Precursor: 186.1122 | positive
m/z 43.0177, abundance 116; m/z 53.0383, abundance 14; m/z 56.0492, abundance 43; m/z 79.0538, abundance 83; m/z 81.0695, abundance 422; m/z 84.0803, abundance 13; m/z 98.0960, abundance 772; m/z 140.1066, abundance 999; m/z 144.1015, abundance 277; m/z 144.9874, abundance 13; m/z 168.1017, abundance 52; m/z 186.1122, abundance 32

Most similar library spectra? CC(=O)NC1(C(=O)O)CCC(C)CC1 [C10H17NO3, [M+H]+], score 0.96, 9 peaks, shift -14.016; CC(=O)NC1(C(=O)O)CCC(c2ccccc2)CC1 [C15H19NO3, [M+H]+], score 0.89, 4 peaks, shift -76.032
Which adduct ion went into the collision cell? [M+H]+
So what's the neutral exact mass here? 185.1052
Neutral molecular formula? C9H15NO3
Major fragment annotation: 168.1017 C9H14NO2+; 144.1015 C7H14NO2+; 140.1066 C8H14NO+; 98.0960 C6H12N+; 81.0695 C6H9+; 79.0538 C6H7+; 56.0492 C3H6N+; 43.0177 C2H3O+
SMILES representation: CC(=O)NC(C(=O)O)C1CCCC1
MS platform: Orbitrap ID-X
Energy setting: merged NCE 15/20/60
